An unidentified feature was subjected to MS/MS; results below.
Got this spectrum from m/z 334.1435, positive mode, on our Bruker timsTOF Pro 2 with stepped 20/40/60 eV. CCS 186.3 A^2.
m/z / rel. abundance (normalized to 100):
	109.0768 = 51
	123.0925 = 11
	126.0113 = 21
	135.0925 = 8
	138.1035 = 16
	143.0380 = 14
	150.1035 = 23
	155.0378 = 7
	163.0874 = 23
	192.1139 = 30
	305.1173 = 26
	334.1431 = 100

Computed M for [M+H]+: 334.1435 - 1.0073 = 333.1362
Formula: C16H20ClN5O, +1.8 ppm, RDBE 9 (one of 54 candidates at 10 ppm).
Observed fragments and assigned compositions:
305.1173 C15H18ClN4O+, loss of CH3N
192.1139 C10H14N3O+, loss of C6H7ClN2
163.0874 C9H11N2O+, loss of C7H10ClN3
143.0380 C6H8ClN2+, loss of C10H13N3O
138.1035 C7H12N3+, loss of C9H9ClN2O
126.0113 C6H5ClN+, loss of C10H16N4O
109.0768 C6H9N2+, loss of C10H12ClN3O
Formula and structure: C16H20ClN5O; Cc1c(C2CNCC2C(=O)NCc2ccc(Cl)cn2)cnn1C
The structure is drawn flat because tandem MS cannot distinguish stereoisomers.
